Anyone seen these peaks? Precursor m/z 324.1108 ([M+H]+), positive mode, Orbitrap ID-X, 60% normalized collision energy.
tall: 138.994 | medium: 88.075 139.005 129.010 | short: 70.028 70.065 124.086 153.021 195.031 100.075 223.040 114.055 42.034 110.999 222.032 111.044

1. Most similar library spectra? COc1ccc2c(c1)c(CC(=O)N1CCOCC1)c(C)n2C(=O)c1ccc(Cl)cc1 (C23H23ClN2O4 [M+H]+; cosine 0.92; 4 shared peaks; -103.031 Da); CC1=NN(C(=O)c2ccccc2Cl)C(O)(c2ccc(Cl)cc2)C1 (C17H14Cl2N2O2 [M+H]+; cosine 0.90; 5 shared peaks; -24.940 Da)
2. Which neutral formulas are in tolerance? C13H20ClF2N3S (+0.2 ppm), C15H18ClN3O3 (-0.5 ppm), C12H21NO7S (-1.1 ppm), C9H19ClN7O2P (+2.7 ppm), C10H18ClF4N3O2 (+3.6 ppm); 27 CHNOPSFCl formulas within 5 ppm
3. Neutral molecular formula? C15H18ClN3O3
4. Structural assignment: C(=O)(NN=C(C)CC(=O)N1CCOCC1)c1ccc(Cl)cc1
